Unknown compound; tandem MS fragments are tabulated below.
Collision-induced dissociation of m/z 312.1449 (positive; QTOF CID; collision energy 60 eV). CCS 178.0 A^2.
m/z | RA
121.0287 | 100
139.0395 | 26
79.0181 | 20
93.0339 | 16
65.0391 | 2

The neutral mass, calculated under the [M+H]+ assumption, is 312.1449 - 1.0073 = 311.1376 Da.
Elemental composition C15H21NO6 (+2.4 ppm, RDBE 6), picked from 24 formulas within 10 ppm.
Fragment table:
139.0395 C7H7O3+, loss of C8H15NO3
121.0287 C7H5O2+, loss of C8H17NO4
93.0339 C6H5O+, loss of C9H17NO5
79.0181 C5H3O+, loss of C10H19NO5
Matched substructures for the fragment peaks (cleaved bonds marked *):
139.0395 *Cc1cc(C(=O)O)c(C)o1
121.0287 *Cc1cc(C(*)=O)c(C)o1
93.0339 *Cc1cc(*)c(C)o1
79.0181 *c1cc(*)c(C)o1
Formula C15H21NO6 - structure Cc1oc(CNC(=O)CCOCC2CCCO2)cc1C(=O)O.
